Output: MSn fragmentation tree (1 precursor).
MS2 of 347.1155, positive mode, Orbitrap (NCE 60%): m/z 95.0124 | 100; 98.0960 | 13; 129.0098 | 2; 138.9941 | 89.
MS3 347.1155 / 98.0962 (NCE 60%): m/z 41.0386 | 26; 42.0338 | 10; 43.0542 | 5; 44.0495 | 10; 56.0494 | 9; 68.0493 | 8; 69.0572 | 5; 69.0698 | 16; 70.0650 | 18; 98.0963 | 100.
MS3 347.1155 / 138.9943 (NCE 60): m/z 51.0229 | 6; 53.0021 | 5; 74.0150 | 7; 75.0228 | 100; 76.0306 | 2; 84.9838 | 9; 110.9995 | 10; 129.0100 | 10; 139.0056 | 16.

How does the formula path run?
C18H20ClN2O3+, minus C12H8ClNO3 gives C6H12N+
C18H20ClN2O3+, minus C11H16N2O2 gives C7H4ClO+
Which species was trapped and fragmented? [M+H]+
Which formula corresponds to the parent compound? C18H19ClN2O3
Report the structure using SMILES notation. O=C(NCC1CCN(C(=O)c2ccoc2)CC1)c1ccccc1Cl
